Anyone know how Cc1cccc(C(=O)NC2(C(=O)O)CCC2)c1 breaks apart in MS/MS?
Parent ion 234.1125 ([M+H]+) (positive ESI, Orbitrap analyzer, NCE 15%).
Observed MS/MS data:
mz,intensity,formula
234.112,7,C13H16NO3+
216.102,4,C13H14NO2+
188.107,17,C12H14NO+
119.049,100,C8H7O+
70.065,24,C4H8N+
